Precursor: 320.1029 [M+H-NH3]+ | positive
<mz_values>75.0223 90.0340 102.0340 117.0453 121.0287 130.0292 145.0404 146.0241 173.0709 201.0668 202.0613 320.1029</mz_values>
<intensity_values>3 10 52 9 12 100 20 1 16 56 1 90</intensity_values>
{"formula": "C18H16N4O3", "rdbe": "13", "groups": "amide, benzene ring", "smiles": "CCn1nc(C(=O)Nc2ccc(C(N)=O)cc2)c2ccccc2c1=O", "instrument": "Bruker timsTOF Pro 2", "collision_energy": "stepped 20/40/60 eV", "ccs": "175.1"}
